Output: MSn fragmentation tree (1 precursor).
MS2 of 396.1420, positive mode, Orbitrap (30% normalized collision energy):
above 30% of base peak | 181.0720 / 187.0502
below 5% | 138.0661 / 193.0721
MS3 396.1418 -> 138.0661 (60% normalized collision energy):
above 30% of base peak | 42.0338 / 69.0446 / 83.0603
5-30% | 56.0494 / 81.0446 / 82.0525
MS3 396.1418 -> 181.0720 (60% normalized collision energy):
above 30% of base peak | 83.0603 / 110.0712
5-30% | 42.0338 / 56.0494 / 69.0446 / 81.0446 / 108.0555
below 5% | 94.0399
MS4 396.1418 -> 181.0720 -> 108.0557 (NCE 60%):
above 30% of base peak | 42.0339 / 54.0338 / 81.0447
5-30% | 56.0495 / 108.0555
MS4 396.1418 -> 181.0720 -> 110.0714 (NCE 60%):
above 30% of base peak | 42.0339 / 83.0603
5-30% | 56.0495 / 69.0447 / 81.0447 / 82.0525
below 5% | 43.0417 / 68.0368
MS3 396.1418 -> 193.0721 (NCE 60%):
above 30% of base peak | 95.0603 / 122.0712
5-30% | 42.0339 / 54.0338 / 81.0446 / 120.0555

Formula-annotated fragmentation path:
C18H18N7O4+ -(C12H10N4O3)-> C6H8N3O+
C18H18N7O4+ -(C11H9N3O2)-> C7H9N4O2+ -(C2H3NO2)-> C5H6N3+
C18H18N7O4+ -(C11H9N3O2)-> C7H9N4O2+ -(C2HNO2)-> C5H8N3+
C18H18N7O4+ -(C10H9N3O2)-> C8H9N4O2+
Adduct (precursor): [M+H]+
Write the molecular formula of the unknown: C18H17N7O4
Annotation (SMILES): Cn1ccnc1C1(CNC(=O)c2ccc(-n3cc[nH]c3=O)cc2)NC(=O)NC1=O
